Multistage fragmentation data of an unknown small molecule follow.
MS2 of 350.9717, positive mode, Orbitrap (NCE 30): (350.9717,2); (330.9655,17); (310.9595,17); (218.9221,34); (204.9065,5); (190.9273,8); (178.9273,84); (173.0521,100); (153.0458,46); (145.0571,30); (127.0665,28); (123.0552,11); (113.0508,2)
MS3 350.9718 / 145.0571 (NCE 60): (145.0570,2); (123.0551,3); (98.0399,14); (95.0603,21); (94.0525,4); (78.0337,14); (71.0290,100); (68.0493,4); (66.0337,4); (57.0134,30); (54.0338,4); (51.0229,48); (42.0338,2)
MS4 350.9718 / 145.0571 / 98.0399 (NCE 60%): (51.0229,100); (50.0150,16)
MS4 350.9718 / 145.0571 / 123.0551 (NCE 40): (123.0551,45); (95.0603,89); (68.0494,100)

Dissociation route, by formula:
C10H10BrF2N4OS+, minus C4H3BrN2OS gives C6H7F2N2+, minus CH2FN gives C5H5FN+
1. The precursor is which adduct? [M+H]+
2. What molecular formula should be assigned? C10H9BrF2N4OS
3. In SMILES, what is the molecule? Cc1cc(C(F)F)nn1CC(=O)Nc1ncc(Br)s1
